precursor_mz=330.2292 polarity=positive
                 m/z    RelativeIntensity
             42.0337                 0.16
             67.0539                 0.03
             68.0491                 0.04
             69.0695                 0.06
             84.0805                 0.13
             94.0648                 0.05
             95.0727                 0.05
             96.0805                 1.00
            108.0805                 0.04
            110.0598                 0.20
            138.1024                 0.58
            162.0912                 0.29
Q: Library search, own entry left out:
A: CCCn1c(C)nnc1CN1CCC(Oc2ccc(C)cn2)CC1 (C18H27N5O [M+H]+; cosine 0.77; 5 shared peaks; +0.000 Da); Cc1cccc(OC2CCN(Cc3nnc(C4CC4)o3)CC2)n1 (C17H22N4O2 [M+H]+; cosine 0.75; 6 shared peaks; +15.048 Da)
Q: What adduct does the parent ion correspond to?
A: [M+H]+
Q: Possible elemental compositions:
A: C10H29ClFN9 (+0.2 ppm), C18H27N5O (+1.1 ppm), C16H32N3O2P (-3.9 ppm), C17H32ClN3O (-4.5 ppm); 6 CHNOPSFCl formulas within 5 ppm
Q: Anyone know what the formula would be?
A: C18H27N5O
Q: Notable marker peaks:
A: 84.0805 = tetrahydropyridinium (piperidine type)
Q: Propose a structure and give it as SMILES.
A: C1CN(Cc2nnc(C(C)C)n2C)CCC1Oc1ncccc1C
Q: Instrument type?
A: Orbitrap ID-X
Q: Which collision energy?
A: NCE 60%
